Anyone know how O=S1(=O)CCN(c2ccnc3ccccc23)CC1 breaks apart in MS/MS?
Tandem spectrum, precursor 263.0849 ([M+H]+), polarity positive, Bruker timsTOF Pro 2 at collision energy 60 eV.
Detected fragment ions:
77.039 : 27; 91.055 : 9; 101.039 : 9; 102.047 : 14; 103.055 : 19;
115.055 : 22; 117.058 : 21; 127.055 : 9; 128.050 : 31; 129.058 : 93;
142.067 : 11; 143.074 : 64; 144.069 : 10; 144.081 : 51; 145.080 : 16;
155.062 : 14; 156.069 : 100; 168.069 : 24; 169.077 : 94; 171.092 : 22
CCS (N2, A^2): 158.4
